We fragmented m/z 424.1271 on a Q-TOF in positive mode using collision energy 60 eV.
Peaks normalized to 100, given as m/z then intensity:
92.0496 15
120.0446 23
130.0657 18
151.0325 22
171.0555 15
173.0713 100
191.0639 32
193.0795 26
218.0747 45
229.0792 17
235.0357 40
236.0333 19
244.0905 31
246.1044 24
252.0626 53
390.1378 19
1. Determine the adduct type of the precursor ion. [M+H]+
2. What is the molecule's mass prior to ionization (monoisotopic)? 423.1188
3. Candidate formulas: C15H20F3N5O4S (+2.4 ppm), C21H21N5OS2 (+2.5 ppm), C10H23F2N7O5S2 (+6.6 ppm); 205 CHNOPSFCl formulas within 10 ppm
4. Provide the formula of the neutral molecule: C21H21N5OS2
5. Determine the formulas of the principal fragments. 252.0626 C11H14N3S2+, 236.0333 C10H10N3S2+, 235.0357 C11H11N2S2+, 218.0747 C11H12N3S+, 173.0713 C10H9N2O+, 171.0555 C10H7N2O+
6. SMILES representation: CC1CCc2c(sc3nc(SC(C)c4nc5ccccc5c(=O)[nH]4)nc(N)c23)C1
